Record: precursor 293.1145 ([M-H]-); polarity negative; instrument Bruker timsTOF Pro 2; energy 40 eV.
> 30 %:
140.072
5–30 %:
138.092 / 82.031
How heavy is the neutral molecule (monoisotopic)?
294.1216
Elemental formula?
C14H18N2O5
Which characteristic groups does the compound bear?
carboxylic acid, amide, piperidine, pyrrolidine
Annotated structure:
Cc1cc(COCC(=O)N2C3CCC(C3)C2C(=O)O)no1
